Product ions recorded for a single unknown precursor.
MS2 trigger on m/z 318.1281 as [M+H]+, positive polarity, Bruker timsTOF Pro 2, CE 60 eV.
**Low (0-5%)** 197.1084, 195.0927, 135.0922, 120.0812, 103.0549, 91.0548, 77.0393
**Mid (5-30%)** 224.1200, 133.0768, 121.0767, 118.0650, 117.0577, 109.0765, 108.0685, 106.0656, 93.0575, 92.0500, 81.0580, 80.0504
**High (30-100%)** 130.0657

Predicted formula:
C16H19N3O2S
Functional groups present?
aniline nitrogen; sulfonamide; benzene ring; pyridine
Annotated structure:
Cc1ccnc(N2CCN(S(C)(=O)=O)c3ccccc3C2)c1
